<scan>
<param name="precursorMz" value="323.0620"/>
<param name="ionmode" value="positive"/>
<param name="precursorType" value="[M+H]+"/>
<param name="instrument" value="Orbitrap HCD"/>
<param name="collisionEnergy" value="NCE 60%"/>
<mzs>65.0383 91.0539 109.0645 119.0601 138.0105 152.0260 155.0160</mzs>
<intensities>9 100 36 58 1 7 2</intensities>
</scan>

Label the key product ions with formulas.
152.0260 C8H7ClN+, 119.0601 C7H7N2+, 91.0539 C7H7+
Deduce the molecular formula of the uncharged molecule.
C15H15ClN2O2S
Q: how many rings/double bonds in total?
9
Name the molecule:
(E)-4-chloro-N-methyl-N'-tosylbenzimidamide
Structure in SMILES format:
c1cc(C)ccc1S(=O)(=O)NC(=NC)c1ccc(Cl)cc1
